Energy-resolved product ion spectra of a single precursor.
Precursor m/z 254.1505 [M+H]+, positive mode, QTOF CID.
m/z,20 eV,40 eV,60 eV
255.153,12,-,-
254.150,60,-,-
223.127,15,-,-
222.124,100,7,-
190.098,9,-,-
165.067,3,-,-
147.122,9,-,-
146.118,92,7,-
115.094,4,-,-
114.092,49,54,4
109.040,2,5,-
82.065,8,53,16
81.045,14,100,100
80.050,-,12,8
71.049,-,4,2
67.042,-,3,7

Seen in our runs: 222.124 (C11H16N3O2+) tops the low-energy scan, 81.045 (C4H5N2+) tops the high-energy scan.
Question: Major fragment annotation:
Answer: 222.124 C11H16N3O2+; 146.118 C7H16NO2+; 114.092 C6H12NO+; 82.065 C5H8N+; 81.045 C4H5N2+; 80.050 C5H6N+
Question: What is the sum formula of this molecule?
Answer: C12H19N3O3
Question: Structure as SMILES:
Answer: COCC1CC(OC)CN1C(=O)Cc1ccn[nH]1
